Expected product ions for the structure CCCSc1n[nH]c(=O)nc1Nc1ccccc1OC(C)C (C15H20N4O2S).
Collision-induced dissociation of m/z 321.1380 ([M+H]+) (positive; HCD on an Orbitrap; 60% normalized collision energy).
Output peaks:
mz=237.044; intensity=0.94; ion=C9H9N4O2S+ / mz=164.016; intensity=0.23 / mz=160.050; intensity=0.83 / mz=148.063; intensity=0.24 / mz=145.040; intensity=0.23 / mz=120.044; intensity=1.00 / mz=118.007; intensity=0.28 / mz=75.001; intensity=0.22
